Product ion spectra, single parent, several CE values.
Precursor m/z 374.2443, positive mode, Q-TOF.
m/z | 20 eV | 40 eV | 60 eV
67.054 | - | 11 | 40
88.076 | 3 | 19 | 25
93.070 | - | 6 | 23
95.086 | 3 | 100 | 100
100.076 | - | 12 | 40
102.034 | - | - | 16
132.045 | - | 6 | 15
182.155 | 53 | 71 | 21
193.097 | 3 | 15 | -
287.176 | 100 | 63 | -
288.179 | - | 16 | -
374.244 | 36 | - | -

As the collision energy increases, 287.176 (C17H23N2O2+) gives way to 95.086 (C7H11+) as the dominant ion.
Q: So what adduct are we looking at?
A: [M+H]+
Q: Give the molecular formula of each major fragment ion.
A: 287.176 C17H23N2O2+, 193.097 C10H13N2O2+, 182.155 C11H20NO+, 132.045 C8H6NO+, 102.034 C7H4N+, 100.076 C5H10NO+, 95.086 C7H11+, 93.070 C7H9+
Q: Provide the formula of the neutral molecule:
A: C21H31N3O3
Q: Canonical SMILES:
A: C1CN(C2(CNCC(O)COc3ccc(C#N)cc3)CCCCC2)CCO1
